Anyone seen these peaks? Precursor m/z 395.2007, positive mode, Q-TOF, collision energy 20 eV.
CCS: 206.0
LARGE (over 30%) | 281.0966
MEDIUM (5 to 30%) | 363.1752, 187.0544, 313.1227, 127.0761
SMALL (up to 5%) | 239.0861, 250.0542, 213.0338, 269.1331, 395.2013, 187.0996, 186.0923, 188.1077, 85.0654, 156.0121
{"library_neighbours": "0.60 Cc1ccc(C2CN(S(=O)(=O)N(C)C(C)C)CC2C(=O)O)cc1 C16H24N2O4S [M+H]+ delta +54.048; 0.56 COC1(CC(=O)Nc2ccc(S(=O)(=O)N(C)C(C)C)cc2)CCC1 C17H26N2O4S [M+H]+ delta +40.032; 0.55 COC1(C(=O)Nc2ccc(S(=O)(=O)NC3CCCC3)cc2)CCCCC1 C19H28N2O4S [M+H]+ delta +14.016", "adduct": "[M+H]+", "candidate_formulas": "C20H30N2O4S (+2.0 ppm), C10H28F2N8O4S (+3.0 ppm), C12H26F4N6O4 (-4.4 ppm), C15H28F2N6O2S (-7.2 ppm), C18H29F3N2O2S (+8.2 ppm); 84 CHNOPSFCl formulas within 10 ppm", "formula": "C20H30N2O4S", "fragments": "363.1752 C19H27N2O3S+, 313.1227 C14H21N2O4S+, 281.0966 C13H17N2O3S+", "groups": "amide; methoxy; sulfonamide; benzene ring", "smiles": "COC1(CC(=O)Nc2cccc(S(=O)(=O)N(C)C3CCCCC3)c2)CCC1"}
